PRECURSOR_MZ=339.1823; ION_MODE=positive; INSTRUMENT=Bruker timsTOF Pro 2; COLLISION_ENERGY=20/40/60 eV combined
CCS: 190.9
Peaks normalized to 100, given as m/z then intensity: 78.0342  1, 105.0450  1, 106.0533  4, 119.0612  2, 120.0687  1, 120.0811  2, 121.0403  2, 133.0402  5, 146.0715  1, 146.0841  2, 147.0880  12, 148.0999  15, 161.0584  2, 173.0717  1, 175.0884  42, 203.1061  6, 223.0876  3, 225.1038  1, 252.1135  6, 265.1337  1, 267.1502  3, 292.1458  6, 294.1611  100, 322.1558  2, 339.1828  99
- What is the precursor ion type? [M+H]+
- Identify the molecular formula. C19H22N4O2
- In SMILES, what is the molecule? NC(=O)C(Cc1ccccc1)NC(=O)c1ccc(N2CCCC2)nc1
